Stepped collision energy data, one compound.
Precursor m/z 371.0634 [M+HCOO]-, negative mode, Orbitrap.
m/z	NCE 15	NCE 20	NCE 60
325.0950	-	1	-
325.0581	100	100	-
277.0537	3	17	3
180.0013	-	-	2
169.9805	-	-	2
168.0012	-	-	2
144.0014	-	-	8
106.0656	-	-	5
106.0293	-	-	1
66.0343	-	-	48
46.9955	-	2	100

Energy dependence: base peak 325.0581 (C15H15ClFN2OS-) at low CE -> 46.9955 (CH3S-) at high CE.
fragments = 325.0581 C15H15ClFN2OS-, 277.0537 C14H11ClFN2O-, 66.0343 C4H4N-, 46.9955 CH3S-
formula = C15H16ClFN2OS
smiles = CSCCC(C(=O)Nc1ccc(F)c(Cl)c1)n1cccc1
